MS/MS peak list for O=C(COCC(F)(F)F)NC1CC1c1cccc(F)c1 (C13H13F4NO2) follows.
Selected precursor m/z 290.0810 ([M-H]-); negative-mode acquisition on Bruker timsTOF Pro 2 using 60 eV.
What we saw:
BIG PEAKS, above 30% of base peak: [68.996 [CF3-]; 79.000 [C2HF2O-]]
MID-SIZE PEAKS, 5-30%: [89.040 [C7H5-]; 95.030 [C6H4F-]; 101.040 [C8H5-]; 102.034; 119.031; 133.046 [C9H6F-]; 135.023; 158.042; 160.057; 188.052]
Collision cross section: 164.5
